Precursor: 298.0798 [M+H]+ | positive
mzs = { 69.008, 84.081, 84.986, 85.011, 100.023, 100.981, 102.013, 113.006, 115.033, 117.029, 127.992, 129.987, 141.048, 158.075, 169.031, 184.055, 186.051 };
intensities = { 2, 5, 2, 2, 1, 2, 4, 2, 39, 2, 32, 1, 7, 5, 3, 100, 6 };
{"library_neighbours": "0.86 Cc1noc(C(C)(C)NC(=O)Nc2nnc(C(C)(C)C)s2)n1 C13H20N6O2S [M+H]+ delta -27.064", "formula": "C11H15N5OS2", "fragments": "184.055 C7H10N3OS+; 127.992 C3H2N3OS+; 115.033 C4H7N2S+", "groups": "amide", "smiles": "CCc1nnsc1C(=O)Nc1nnc(C(C)(C)C)s1", "instrument": "Bruker timsTOF Pro 2", "collision_energy": "40 eV", "ccs": "170.7"}
